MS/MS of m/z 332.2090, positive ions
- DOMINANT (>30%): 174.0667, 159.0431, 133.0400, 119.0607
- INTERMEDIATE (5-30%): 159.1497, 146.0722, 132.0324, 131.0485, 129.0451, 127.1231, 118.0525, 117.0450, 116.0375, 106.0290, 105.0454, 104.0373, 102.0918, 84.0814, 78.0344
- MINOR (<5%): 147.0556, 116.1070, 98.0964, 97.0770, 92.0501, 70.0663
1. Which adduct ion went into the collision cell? [M+H]+
2. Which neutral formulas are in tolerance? C15H30N3O3P (-2.3 ppm), C17H25N5O2 (+2.7 ppm), C11H27F2N5O4 (-4.2 ppm), C14H29N5O2S (-7.5 ppm), C14H26F5N3 (-9.0 ppm); 16 CHNOPSFCl formulas within 10 ppm
3. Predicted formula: C17H25N5O2
4. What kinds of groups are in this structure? amide; methoxy; tertiary amine; piperazine; pyrazole
5. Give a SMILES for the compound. COCCN1CCN(C(=O)c2c[nH]cc2-c2cnn(C)c2)CC1C
6. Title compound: 1-(2-methoxyethyl)-2-methyl-4-[4-(1-methyl-1H-pyrazol-4-yl)-1H-pyrrole-3-carbonyl]piperazine
7. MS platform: Bruker timsTOF Pro 2
8. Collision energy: 60 eV
9. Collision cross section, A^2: 177.0
